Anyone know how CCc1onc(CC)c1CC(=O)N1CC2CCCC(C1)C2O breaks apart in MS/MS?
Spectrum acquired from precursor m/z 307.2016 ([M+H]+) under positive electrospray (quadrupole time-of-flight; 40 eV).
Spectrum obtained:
#m/z	norm. int.
79.0547	119
82.0658	151
83.0496	74
91.0542	88
95.0858	114
96.0806	62
107.0860	259
110.0607	258
110.0970	122
124.1125	207
138.0923	1000
140.1076	121
142.1236	271
166.0868	82
168.1029	60
307.2018	221
CCS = 177.1
